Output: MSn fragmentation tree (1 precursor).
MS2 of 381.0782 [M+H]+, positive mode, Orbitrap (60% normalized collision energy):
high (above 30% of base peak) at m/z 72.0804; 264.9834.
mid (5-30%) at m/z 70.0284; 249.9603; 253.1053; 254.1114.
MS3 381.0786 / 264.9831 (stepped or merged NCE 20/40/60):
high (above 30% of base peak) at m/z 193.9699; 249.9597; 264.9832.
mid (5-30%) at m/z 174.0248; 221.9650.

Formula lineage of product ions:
C16H18ClN4O3S+, minus C5H12N2O gives C11H6ClN2O2S+
Question: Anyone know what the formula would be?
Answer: C16H17ClN4O3S
Question: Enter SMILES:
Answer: COc1ccc(Cl)c2sc(N(CCN(C)C)C(=O)c3ccno3)nc12
